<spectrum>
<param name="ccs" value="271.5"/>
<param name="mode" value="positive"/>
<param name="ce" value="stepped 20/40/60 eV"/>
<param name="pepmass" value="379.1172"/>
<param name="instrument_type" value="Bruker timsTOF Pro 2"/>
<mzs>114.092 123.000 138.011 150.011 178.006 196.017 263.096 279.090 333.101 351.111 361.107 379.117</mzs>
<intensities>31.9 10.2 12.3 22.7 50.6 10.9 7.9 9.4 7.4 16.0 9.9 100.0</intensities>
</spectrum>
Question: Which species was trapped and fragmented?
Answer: [M+H]+
Question: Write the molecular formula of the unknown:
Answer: C17H19ClN4O4
Question: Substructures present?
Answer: carboxylic acid, amide, benzene ring, aryl chloride
Question: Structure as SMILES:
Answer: O=C(O)CCN(CC1CCCO1)C(=O)c1cn(-c2ccccc2Cl)nn1
Question: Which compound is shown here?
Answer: 3-{1-[1-(2-chlorophenyl)-1H-1,2,3-triazol-4-yl]-N-[(oxolan-2-yl)methyl]formamido}propanoic acid
